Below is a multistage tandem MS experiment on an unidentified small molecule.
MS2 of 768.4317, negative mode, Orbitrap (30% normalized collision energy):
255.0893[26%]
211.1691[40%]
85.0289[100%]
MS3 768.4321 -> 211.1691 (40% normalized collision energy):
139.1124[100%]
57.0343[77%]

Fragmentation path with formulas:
C43H62NO11- -(C30H39NO9)-> C13H23O2-
{"adduct": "[M-H]-", "formula": "C43H63NO11", "smiles": "COC1CC(OC2C(C)=CCC3CC(CC4(CCC(C)C(C5CCCCC5)O4)O3)OC(=O)C3C=C(C)C(=NO)C4OCC(=CC=CC2C)C34O)OC(C)C1O", "name": "selamectin"}
